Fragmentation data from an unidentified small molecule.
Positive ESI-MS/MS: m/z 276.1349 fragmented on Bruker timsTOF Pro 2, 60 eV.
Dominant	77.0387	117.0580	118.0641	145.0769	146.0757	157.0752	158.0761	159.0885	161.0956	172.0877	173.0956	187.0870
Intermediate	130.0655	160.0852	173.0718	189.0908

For [M+H]+ the neutral molecule weighs 276.1349 - 1.0073 = 275.1276.
How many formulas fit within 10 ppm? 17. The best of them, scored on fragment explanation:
C14H17N3O3 +2.3 ppm, 87%
C12H22NO4P -3.7 ppm, 48%
C10H21F3NO2P +5.2 ppm, 59%
C8H18N7O2P +6.0 ppm, 77%
C12H14FN7 -6.7 ppm, 72%
Formula C14H17N3O3 matches the most product ion signal (+2.3 ppm, 8 rings plus double bonds).
Main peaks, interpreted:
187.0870 C11H11N2O+, loss of C3H7NO2
173.0718 C10H9N2O+, loss of C4H9NO2
172.0877 C10H10N3+, loss of C4H8O3
157.0752 C10H9N2+, loss of C4H9NO3
145.0769 C9H9N2+, loss of C5H9NO3
77.0387 C6H5+, loss of C8H13N3O3; phenyl
Fragment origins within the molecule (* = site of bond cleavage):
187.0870 *c1cc(-c2cccc(OC)c2)nn1C
172.0877 *Nc1cc(-c2cccc(*)c2)nn1C
157.0752 *c1cccc(-c2cc(*)n(C)n2)c1
77.0387 *c1cccc(*)c1
Answer: 2-methoxy-N-[3-(3-methoxyphenyl)-1-methyl-1H-pyrazol-5-yl]acetamide; C14H17N3O3; COCC(=O)Nc1cc(-c2cccc(OC)c2)nn1C
